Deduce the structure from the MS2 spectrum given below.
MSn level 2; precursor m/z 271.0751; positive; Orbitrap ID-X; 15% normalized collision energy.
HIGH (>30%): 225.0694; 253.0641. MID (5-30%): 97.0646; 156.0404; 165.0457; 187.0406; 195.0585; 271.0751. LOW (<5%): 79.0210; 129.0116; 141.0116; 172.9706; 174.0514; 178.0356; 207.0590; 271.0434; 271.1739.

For [M+H]+ the neutral molecule weighs 271.0751 - 1.0073 = 270.0678.
Within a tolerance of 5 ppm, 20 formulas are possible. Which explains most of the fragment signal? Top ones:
C11H14N2O4S +1.5 ppm, 90%
C10H16ClFO5 +2.9 ppm, 85%
C9H16FO6P +3.6 ppm, 82%
Note: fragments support C11H14N2O4S best. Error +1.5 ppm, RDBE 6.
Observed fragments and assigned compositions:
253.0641 C11H13N2O3S+, loss of water (H2O)
225.0694 C10H13N2O2S+, loss of formic acid (or H2O + CO) (CH2O2)
195.0585 C9H11N2OS+, loss of C2H4O3
129.0116 C4H5N2OS+, loss of C7H10O3
97.0646 C6H9O+, loss of C5H6N2O3S
The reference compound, O=C(NCC1(C(=O)O)CCOCC1)c1cscn1, has the formula C11H14N2O4S.
